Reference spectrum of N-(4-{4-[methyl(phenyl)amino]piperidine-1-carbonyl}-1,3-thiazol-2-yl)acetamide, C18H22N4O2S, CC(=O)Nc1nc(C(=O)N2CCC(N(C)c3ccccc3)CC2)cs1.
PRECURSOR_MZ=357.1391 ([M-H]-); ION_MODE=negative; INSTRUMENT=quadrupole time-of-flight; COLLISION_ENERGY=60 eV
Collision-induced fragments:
[70.9848:4];
[81.9765:4];
[83.0256:100];
[96.9868:14];
[97.9936:14];
[106.0666:11];
[124.9822:6];
[141.0006:3];
[154.0119:3];
[208.0537:5];
[273.1024:4];
[273.1101:5]
CCS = 196.9
